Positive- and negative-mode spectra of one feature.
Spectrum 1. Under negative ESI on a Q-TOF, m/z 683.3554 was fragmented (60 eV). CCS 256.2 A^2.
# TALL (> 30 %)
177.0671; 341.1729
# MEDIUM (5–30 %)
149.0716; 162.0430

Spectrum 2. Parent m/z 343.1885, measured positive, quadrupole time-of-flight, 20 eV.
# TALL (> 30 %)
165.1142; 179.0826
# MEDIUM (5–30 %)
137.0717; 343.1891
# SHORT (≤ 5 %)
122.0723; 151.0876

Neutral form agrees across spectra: 342.1813 from 683.3554 as [2M-H]-; 342.1812 from 343.1885 as [M+H]+.
1. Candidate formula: C17H22N6O2
2. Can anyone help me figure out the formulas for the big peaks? from the [2M-H]- precursor, 341.1729 C17H21N6O2-, 177.0671 C9H9N2O2-, 149.0716 C8H9N2O-
3. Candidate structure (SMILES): Cc1nc(C)c(CCC(=O)N2CCN(c3ncccn3)CC2)c(=O)[nH]1
4. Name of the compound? 2,6-dimethyl-5-{3-oxo-3-[4-(pyrimidin-2-yl)piperazin-1-yl]propyl}-3,4-dihydropyrimidin-4-one
